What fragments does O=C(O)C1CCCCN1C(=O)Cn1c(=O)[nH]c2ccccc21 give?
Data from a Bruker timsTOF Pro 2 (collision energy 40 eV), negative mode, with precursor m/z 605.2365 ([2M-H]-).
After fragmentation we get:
128.069 8 | 145.040 19 C8H5N2O- | 173.035 72 C9H5N2O2- | 302.115 100 C15H16N3O4-
Collision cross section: 228.7
